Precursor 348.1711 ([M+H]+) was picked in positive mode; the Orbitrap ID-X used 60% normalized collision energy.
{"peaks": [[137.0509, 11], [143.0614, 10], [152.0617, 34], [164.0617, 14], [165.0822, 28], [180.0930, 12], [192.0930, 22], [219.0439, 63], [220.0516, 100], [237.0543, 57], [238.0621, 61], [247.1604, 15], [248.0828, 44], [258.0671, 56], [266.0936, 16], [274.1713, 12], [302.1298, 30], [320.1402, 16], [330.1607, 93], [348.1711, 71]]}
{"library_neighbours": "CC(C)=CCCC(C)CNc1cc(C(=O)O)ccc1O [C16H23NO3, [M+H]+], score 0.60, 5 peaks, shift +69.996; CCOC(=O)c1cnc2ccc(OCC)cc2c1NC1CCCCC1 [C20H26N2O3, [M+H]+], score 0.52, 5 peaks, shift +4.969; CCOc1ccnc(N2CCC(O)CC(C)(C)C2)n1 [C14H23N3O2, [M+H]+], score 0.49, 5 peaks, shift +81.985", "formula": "C18H22FN3O3", "fragments": "330.1607 C18H21FN3O2+; 320.1402 C16H19FN3O3+; 302.1298 C16H17FN3O2+; 258.0671 C13H9FN3O2+; 248.0828 C12H11FN3O2+; 238.0621 C10H9FN3O3+; 220.0516 C10H7FN3O2+; 192.0930 C10H11FN3+", "neutral_losses": "H2O (water) to 330.1607; C2H4 (ethylene) to 320.1402", "class": "Organoheterocyclic compounds > Quinolines and derivatives > Quinoline carboxylic acids", "groups": "carboxylic acid, aniline nitrogen, benzene ring, pyridine, aryl fluoride", "smiles": "CCn1cc(C(=O)O)c(=O)c2c(N)c(F)c(NC3CCCCC3)cc21"}
